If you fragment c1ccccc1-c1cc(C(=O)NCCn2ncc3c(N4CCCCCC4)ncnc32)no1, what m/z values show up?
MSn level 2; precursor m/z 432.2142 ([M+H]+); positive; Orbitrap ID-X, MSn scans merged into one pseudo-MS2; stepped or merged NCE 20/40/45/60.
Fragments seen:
Large	148.0616 [C6H6N5+] 218.1400 [C11H16N5+] 244.1556 [C13H18N5+]
Medium	45.0335 55.0541 [C4H7+] 64.0181 89.0384 105.0333 116.0493 [C8H6N+] 119.0351 [C5H3N4+] 136.0617 171.0552 [C10H7N2O+] 190.0497 215.0815 [C12H11N2O2+] 287.1615 [C14H19N6O+] 432.2140 [C23H26N7O2+]
